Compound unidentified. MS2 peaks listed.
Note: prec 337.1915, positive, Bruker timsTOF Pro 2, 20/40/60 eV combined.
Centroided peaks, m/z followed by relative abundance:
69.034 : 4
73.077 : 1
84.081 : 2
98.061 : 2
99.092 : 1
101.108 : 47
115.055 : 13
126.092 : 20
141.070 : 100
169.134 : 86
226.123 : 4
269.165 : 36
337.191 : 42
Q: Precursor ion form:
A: [M+H]+
Q: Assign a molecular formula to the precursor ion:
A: C21H25N2O2+
Q: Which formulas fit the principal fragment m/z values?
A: 269.165 C17H21N2O+; 169.134 C9H17N2O+; 141.070 C11H9+; 126.092 C7H12NO+; 101.108 C5H13N2+
Q: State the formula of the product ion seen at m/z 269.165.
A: C17H21N2O+
Q: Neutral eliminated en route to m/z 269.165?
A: C4H4O
Q: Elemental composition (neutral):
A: C21H24N2O2
Q: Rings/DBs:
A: 11
Q: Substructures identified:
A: amide; benzene ring
Q: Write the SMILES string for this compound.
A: C1CC1C(=O)N1CCCN(C(=O)Cc2cccc3ccccc23)CC1
